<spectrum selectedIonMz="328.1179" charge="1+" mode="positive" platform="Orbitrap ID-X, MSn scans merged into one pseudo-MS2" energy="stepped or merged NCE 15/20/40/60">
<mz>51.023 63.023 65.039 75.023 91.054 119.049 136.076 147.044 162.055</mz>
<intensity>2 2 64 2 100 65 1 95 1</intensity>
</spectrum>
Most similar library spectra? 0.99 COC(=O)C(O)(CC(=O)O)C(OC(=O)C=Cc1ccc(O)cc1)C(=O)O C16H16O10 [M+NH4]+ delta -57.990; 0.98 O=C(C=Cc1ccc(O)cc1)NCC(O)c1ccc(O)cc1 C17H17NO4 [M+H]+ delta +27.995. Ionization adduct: [M+H]+. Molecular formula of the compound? C18H17NO5. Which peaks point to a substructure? 147.044 = coumaroyl acylium; 91.054 = benzyl/tropylium. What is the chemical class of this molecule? Carboxylic acids and derivatives / Amino acids, peptides, and analogues. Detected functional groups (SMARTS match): carboxylic acid, amide, phenol, benzene ring. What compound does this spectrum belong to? (2S)-3-(4-hydroxyphenyl)-2-[3-(4-hydroxyphenyl)prop-2-enamido]propanoic acid. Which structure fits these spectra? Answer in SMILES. O=C(C=Cc1ccc(O)cc1)NC(Cc1ccc(O)cc1)C(=O)O. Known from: Theobroma cacao, Allium atroviolaceum.
